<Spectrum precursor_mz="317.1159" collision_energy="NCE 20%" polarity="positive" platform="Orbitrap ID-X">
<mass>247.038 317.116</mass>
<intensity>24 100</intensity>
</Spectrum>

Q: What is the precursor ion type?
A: [M+H]+
Q: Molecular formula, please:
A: C16H17ClN4O
Q: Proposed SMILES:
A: CC(C)CCn1cnc2c(cnn2-c2cccc(Cl)c2)c1=O
